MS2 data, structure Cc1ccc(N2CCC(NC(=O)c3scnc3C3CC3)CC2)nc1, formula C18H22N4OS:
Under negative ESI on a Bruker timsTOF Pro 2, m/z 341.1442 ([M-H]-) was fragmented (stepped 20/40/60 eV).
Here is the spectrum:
341.1420 / 51 "C18H21N4OS-"
124.0222 / 999 "C6H6NS-"
97.0122 / 886
96.0047 / 108 "C5H4S-"
Ion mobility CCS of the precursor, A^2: 192.6
